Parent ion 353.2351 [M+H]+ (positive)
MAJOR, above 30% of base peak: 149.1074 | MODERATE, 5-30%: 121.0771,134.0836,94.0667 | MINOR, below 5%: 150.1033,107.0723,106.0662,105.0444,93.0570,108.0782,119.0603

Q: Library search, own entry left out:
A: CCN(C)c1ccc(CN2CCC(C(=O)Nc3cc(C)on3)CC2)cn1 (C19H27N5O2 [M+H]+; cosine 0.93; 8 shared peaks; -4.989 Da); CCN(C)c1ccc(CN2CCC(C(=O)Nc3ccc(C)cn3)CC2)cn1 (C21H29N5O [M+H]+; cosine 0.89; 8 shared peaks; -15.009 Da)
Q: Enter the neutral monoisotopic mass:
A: 352.2263
Q: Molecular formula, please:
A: C21H28N4O
Q: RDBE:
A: 10
Q: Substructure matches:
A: amide, tertiary amine, benzene ring, pyridine, piperidine
Q: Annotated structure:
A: CCN(C)c1ccc(CN2CCC(C(=O)Nc3ccccc3)CC2)cn1
Q: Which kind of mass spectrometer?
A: Bruker timsTOF Pro 2
Q: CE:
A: stepped 20/40/60 eV
Q: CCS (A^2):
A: 195.1
